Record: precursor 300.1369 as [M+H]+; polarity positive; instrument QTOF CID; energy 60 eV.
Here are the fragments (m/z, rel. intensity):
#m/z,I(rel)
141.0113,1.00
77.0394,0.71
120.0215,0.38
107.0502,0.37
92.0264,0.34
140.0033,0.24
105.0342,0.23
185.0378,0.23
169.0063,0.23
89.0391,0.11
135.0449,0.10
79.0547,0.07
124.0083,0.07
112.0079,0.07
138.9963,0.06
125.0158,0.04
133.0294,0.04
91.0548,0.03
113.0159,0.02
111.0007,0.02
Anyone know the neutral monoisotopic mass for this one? 299.1288
Identify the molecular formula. C15H22ClNO3
What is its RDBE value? 5
Structure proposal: COc1cc(CNC(C)C2CCCO2)cc(Cl)c1OC
